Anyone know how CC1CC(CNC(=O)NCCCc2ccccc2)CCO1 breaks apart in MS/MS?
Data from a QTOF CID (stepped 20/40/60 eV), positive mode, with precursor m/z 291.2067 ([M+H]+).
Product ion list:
67.055 : 14% C5H7+ / 91.055 : 64% C7H7+
95.086 : 96% C7H11+ / 113.097 : 39% C7H13O+
130.123 : 100% C7H16NO+ / 136.113 : 87% C9H14N+
156.102 : 14% C8H14NO2+ / 291.208 : 45% C17H27N2O2+
